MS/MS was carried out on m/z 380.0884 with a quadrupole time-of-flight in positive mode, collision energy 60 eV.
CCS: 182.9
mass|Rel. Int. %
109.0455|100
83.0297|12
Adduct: [M+H]+
Candidate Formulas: C17H15F2N3O3S (+2.4 ppm), C13H18ClN3O8 (+7.6 ppm), C15H15FN5O4P (-9.1 ppm); 149 CHNOPSFCl formulas within 10 ppm
Formula: C17H15F2N3O3S
Fragments: 83.0297 C5H4F+
Smiles: COc1cc(S(=O)(=O)Nc2ccnn2Cc2ccccc2F)ccc1F
